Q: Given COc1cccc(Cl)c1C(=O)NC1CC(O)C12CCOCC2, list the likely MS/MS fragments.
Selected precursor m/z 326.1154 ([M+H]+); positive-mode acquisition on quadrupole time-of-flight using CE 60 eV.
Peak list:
74.015 3 C6H2+
75.023 10 C6H3+
77.039 13 C6H5+
91.054 4 C7H7+
111.000 30 C6H4Cl+
119.014 4 C7H3O2+
125.987 100 C6H3ClO+
138.994 21 C7H4ClO+
141.012 5 C7H6ClO+
153.983 64 C7H3ClO2+
169.006 57 C8H6ClO2+
